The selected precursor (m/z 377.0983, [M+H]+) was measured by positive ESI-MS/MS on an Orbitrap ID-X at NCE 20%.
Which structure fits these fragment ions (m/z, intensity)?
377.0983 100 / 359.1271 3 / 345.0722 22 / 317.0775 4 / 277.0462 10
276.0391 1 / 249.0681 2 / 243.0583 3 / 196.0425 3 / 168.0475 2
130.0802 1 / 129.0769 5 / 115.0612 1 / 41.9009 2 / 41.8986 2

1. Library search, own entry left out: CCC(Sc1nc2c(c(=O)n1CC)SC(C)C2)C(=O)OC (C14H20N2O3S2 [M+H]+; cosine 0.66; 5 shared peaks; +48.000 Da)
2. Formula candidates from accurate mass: C18H20N2O3S2 (-1.4 ppm), C12H25ClN2O5S2 (+4.5 ppm), C10H18F6N2O4S (+5.0 ppm); 75 CHNOPSFCl formulas within 5 ppm
3. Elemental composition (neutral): C18H20N2O3S2
4. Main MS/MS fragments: 345.0722 C17H17N2O2S2+, 317.0775 C16H17N2OS2+, 277.0462 C13H13N2OS2+
5. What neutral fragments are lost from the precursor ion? CH4O (methanol) to 345.0722
6. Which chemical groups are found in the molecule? ester, methoxy, thioether, benzene ring, pyrimidine
7. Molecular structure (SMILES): CCC(Sc1nc2c(c(=O)n1-c1ccc(C)cc1)SCC2)C(=O)OC
